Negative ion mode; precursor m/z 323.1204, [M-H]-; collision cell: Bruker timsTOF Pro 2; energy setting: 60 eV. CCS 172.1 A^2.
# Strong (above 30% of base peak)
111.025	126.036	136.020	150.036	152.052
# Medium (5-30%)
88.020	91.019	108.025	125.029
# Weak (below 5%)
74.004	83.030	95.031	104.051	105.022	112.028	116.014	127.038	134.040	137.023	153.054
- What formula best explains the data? C19H17FN2O2
- Structure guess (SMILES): Cc1cccc2[nH]cc(CC(=O)N3CCOc4ccc(F)cc43)c12
